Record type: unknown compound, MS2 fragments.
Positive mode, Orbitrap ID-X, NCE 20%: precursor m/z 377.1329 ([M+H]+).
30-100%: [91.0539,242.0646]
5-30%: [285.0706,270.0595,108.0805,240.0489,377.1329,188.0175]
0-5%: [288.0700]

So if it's [M+H]+, the molecule itself is 377.1329 - 1.0073 = 376.1256 Da.
5 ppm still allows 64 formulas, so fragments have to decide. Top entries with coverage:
C19H21FN2O3S -0.2 ppm, 100%
C11H17FN8O6 +0.3 ppm, 100%
C17H15F3N6O -0.9 ppm, 100%
C19H19ClF2N4 -2.7 ppm, 100%
Spectrum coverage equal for C19H21FN2O3S and C11H17FN8O6. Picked C19H21FN2O3S, -0.2 ppm, RDBE 10.
Interpreting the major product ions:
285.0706 C12H14FN2O3S+, loss of toluene (C7H8)
270.0595 C12H13FNO3S+, loss of C7H9N
242.0646 C11H13FNO2S+, loss of C8H9NO
240.0489 C11H11FNO2S+, loss of C8H11NO
188.0175 C7H7FNO2S+, loss of C12H15NO
108.0805 C7H10N+, loss of C12H12FNO3S
91.0539 C7H7+, loss of C12H15FN2O3S; benzyl/tropylium
Substructure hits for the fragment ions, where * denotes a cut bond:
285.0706 *NC(=O)C1CCN(S(=O)(=O)c2ccccc2F)CC1
270.0595 *C(=O)C1CCN(S(=O)(=O)c2ccccc2F)CC1
242.0646 *C1CCN(S(=O)(=O)c2ccccc2F)CC1
240.0489 *C1CCN(S(=O)(=O)c2ccccc2F)CC1
Candidate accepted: O=C(NCc1ccccc1)C1CCN(S(=O)(=O)c2ccccc2F)CC1, C19H21FN2O3S.
